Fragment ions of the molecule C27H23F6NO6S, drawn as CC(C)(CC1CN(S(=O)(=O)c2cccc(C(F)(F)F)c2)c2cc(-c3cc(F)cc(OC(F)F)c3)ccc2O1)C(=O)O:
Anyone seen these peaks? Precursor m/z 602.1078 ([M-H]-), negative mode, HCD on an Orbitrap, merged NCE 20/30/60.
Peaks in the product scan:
145.027 767
161.022 28
208.988 999
602.106 27
